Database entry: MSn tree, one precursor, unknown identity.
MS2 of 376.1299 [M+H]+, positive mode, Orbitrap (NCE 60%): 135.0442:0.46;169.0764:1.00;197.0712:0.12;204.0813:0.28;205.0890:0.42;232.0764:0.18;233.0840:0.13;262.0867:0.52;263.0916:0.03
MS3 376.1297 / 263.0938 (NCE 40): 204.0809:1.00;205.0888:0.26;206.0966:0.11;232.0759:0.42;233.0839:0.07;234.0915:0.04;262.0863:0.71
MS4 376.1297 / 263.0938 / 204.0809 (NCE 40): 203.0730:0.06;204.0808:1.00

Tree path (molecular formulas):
C21H18N3O4+, minus C4H5N2O2 gives C17H13NO2+, minus C2H3O2 gives C15H10N+
What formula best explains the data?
C21H17N3O4
What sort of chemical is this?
Indoles and derivatives / Pyridoindoles
Resolved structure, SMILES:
O=C1NCC(=O)N2C1Cc1c([nH]c3ccccc13)C2c1ccc2c(c1)OCO2
Common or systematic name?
Nortadalafil
